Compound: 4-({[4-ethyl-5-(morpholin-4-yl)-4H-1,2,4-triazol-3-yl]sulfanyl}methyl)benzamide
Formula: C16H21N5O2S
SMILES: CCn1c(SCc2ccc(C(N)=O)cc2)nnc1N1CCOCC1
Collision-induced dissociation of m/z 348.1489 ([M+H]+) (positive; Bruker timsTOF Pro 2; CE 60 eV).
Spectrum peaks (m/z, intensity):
Tall	106.066 [C7H8N+]
Medium	169.055 [C6H9N4S+]; 157.057; 156.060; 134.060 [C8H8NO+]; 129.024; 128.029 [C4H6N3S+]; 77.039 [C6H5+]
Short	185.050 [C6H9N4OS+]; 155.040 [C5H7N4S+]; 129.036; 127.009; 110.072; 86.060 [C4H8NO+]; 79.054 [C6H7+]
CCS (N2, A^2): 173.4
